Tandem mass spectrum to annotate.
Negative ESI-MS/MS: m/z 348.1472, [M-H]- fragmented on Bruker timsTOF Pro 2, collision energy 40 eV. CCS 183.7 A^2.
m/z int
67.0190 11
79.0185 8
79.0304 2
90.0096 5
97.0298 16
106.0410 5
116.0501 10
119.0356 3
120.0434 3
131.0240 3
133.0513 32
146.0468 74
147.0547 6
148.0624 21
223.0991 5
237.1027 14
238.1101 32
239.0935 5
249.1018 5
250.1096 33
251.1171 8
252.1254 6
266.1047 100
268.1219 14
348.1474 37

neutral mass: 349.1539
precursor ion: C19H18N5O2-
fragments: 266.1047 C14H12N5O-; 250.1096 C14H12N5-; 146.0468 C6H4N5-
formula: C19H19N5O2
rdbe: 13
groups: aniline nitrogen; benzene ring; furan; pyrazole; pyrimidine
smiles: Cn1ncc2c(NCc3cccc(COCc4ccco4)c3)ncnc21
